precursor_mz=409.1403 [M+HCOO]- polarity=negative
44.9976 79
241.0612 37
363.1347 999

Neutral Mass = 364.1423
Candidate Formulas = C21H20N2O4 (-0.6 ppm), C14H25F4O4P (-1.5 ppm), C11H22Cl2N10 (+4.1 ppm); 45 CHNOPSFCl formulas within 5 ppm
Formula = C21H20N2O4
Smiles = COc1ccc(CC(=O)Nc2cccc(C(=O)NCc3ccco3)c2)cc1
Instrument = Orbitrap ID-X
Collision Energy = 20% (normalized)
